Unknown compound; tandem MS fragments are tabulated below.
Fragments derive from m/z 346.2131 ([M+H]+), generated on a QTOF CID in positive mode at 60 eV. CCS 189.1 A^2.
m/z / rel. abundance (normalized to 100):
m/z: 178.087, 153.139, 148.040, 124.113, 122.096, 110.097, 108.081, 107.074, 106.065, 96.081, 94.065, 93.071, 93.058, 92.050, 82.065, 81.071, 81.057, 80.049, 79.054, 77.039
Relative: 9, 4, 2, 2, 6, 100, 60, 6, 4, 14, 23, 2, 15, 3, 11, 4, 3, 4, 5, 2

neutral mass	345.2052
precursor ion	C19H28N3O3+
fragments	178.087 C10H12NO2+, 122.096 C8H12N+, 110.097 C7H12N+, 108.081 C7H10N+, 96.081 C6H10N+, 94.065 C6H8N+, 93.058 C6H7N+, 82.065 C5H8N+
formula	C19H27N3O3
rdbe	8
groups	amide; tertiary amine; benzene ring; piperidine; pyrrolidine
smiles	C1COc2ccc(NC(=O)CN3CC4CCN(C)CC4C3)cc2OC1
